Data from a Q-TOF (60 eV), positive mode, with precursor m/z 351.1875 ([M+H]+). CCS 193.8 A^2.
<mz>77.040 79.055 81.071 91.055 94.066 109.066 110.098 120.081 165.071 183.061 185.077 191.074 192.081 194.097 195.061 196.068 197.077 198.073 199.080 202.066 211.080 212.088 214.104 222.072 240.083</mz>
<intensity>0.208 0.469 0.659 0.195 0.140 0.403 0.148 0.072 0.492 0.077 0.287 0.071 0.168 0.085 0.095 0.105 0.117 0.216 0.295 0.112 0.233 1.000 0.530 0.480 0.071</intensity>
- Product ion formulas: 214.104 C14H13FN+; 212.088 C14H11FN+; 81.071 C6H9+
- Note: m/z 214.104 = C14H13FN+
- Neutral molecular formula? C22H23FN2O
- Hydrogen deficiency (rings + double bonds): 12
- What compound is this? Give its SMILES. O=C(C1CC12CCNCC2)N1CCc2cc(-c3cccc(F)c3)ccc21
